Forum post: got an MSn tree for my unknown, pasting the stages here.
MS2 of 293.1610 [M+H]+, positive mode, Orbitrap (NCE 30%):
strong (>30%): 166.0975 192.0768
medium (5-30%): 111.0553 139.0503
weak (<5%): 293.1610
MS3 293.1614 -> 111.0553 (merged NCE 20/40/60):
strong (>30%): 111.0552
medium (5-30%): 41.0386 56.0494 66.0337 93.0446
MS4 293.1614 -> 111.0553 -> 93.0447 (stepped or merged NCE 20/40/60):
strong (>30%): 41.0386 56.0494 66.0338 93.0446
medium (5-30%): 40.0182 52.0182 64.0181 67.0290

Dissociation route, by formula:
C14H21N4O3+ -(C9H14N2O2)-> C5H7N2O+ -(H2O)-> C5H5N2+
- State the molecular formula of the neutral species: C14H20N4O3
- Connectivity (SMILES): CN(C)C(=O)c1cc(NC(=O)NC2(C)CCOC2)ccn1
